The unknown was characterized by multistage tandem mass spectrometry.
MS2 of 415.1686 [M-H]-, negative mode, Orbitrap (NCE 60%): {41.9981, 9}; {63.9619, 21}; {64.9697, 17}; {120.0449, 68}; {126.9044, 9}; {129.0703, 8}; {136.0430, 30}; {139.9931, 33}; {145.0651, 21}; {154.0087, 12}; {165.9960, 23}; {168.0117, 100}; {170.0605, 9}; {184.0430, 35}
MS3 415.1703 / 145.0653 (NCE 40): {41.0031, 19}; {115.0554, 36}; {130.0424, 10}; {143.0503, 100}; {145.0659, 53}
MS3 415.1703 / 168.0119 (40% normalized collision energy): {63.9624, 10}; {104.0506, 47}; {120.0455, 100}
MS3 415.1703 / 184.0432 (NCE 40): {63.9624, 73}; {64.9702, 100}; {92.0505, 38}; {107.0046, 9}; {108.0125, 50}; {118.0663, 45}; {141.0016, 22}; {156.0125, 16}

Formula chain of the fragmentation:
C22H27N2O4S-, minus C12H18N2O3S gives C10H9O-
C22H27N2O4S-, minus C15H21NO2 gives C7H6NO2S-
C22H27N2O4S-, minus C14H17NO2 gives C8H10NO2S-
1. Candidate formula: C22H28N2O4S
2. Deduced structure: C1c2ccccc2CCC1(O)C(=O)NCc1ccc(S(=O)(=O)N(CC)CC)cc1
